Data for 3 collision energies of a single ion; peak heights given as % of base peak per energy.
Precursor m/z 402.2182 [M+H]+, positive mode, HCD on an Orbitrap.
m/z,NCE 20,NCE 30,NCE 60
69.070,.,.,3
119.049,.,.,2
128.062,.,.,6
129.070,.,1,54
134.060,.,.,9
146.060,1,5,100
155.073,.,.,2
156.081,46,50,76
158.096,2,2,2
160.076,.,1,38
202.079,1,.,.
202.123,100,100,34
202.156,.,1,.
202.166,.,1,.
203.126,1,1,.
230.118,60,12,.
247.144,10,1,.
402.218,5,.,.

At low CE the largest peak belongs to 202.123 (C13H16NO+); by high CE, 146.060 (C9H8NO+) is largest.
Question: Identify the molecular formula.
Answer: C25H27N3O2
Question: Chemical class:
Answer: Organic acids and derivatives > Carboxylic acids and derivatives > Amino acids, peptides, and analogues
Question: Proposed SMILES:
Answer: CC(C)CC(C(=O)N1CCc2[nH]c3ccccc3c2C1)N1Cc2ccccc2C1=O
